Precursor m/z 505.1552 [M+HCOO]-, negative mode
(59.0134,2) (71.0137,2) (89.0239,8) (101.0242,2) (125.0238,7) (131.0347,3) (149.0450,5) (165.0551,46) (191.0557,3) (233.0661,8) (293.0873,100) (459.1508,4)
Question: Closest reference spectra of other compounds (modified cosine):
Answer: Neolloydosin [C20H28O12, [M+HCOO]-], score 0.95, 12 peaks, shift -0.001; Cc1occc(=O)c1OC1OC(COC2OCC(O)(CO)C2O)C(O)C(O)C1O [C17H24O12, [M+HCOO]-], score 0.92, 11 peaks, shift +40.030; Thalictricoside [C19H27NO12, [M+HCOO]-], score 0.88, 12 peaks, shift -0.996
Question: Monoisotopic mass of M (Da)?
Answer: 460.1581
Question: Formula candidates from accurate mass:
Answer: C23H18F2N8O (-0.4 ppm), C10H25F5N10OS2 (-1.0 ppm), C20H28O12 (-2.3 ppm), C16H25ClN8O6 (-3.4 ppm), C23H29N2O4PS (-3.4 ppm); 143 CHNOPSFCl formulas within 5 ppm
Question: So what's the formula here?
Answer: C20H28O12
Question: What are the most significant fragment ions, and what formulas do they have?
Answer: 293.0873 C11H17O9-, 233.0661 C9H13O7-, 165.0551 C9H9O3-
Question: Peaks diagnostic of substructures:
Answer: 59.0134 = acetate or sugar cross-ring ion
Question: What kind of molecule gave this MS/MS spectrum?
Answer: Organic oxygen compounds / Organooxygen compounds
Question: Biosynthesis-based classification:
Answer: Polyketides > Phloroglucinols
Question: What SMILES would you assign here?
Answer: COc1ccc(C(C)=O)c(OC2OC(COC3OCC(O)(CO)C3O)C(O)C(O)C2O)c1
Question: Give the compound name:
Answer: Apiopaeonoside
Question: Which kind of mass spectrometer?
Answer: Orbitrap ID-X
Question: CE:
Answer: NCE 20%
